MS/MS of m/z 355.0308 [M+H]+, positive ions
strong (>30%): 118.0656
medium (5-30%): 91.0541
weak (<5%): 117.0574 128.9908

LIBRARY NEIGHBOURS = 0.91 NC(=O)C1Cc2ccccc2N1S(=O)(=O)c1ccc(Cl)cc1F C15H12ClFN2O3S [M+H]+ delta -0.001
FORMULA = C15H12ClFN2O3S
DIAGNOSTIC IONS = 91.0541 = benzyl/tropylium
RDBE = 10
SMILES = c1c(F)ccc(S(=O)(=O)N2c3ccccc3CC2C(N)=O)c1Cl
INSTRUMENT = Bruker timsTOF Pro 2
COLLISION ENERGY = 60 eV
CCS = 169.7
